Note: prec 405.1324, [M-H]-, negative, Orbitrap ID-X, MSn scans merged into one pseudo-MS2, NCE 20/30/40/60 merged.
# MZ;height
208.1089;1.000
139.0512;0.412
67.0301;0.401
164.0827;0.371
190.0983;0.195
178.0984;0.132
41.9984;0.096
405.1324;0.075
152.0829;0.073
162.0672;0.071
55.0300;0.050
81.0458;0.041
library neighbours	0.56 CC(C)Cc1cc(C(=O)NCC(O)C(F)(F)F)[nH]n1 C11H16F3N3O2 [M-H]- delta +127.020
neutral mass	406.1408
formula	C19H23ClN4O4
precursor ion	C19H22ClN4O4-
fragments	208.1089 C10H14N3O2-, 190.0983 C10H12N3O-, 164.0827 C8H10N3O-
diagnostic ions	41.9984 = cyanate
smiles	CCc1cc(=O)n(CC(=O)Nc2ccc(OC)c(Cl)c2)c(N2CCOCC2)n1
name	N-(3-CHLORO-4-METHOXYPHENYL)-2-[4-ETHYL-2-(MORPHOLIN-4-YL)-6-OXO-1,6-DIHYDROPYRIMIDIN-1-YL]ACETAMIDE
